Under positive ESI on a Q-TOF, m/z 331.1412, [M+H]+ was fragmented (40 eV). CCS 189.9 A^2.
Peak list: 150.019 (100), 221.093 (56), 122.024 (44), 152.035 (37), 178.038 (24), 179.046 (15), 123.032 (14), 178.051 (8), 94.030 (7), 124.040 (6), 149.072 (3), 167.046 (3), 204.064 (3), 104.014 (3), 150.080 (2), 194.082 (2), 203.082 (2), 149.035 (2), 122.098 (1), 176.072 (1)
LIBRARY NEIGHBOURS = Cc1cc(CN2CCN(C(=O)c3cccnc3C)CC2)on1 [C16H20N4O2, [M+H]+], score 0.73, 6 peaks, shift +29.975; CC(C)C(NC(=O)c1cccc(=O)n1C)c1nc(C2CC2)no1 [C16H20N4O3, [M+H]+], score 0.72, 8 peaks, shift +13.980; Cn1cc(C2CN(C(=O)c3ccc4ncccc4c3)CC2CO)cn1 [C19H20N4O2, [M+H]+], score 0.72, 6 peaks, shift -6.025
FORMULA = C16H18N4O4
SMILES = CC(C)C(NC(=O)c1cncc(C(=O)O)c1)c1nc(C2CC2)no1
